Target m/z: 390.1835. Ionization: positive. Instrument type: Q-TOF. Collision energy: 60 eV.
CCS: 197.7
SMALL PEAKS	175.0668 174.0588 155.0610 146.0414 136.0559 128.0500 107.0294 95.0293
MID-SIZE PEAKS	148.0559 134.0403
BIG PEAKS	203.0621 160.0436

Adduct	[M+H]+
Formula	C20H24FN3O4
Smiles	C1CC(C(NC(=O)c2cc(C)n(-c3cccc(F)c3)n2)C(=O)OCC)CCO1
